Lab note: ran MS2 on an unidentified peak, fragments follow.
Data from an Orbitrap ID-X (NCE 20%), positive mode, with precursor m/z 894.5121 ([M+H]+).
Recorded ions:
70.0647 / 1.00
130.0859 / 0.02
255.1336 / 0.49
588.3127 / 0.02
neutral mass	893.5051
formula	C50H67N7O8
rdbe	21
class	Organic acids and derivatives > Carboxylic acids and derivatives > Amino acids, peptides, and analogues
groups	amide; methoxy; aniline nitrogen; carbamate; benzene ring; pyrrolidine
smiles	COC(=O)NC(C(=O)N1CCCC1C(=O)Nc1ccc(C2CCC(c3ccc(NC(=O)C4CCCN4C(=O)C(NC(=O)OC)C(C)C)cc3)N2c2ccc(C(C)(C)C)cc2)cc1)C(C)C
name	Ombitasvir
